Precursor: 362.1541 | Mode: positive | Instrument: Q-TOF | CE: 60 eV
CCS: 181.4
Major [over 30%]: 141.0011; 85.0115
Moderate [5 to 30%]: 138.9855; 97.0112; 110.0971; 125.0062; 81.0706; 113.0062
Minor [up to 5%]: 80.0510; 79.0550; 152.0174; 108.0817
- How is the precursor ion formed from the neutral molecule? [M+H]+
- Predicted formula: C18H23N3O3S
- Inferred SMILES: n1c(C(C)C)noc1C12CCCC1CN(Cc1ccsc1C(=O)O)C2
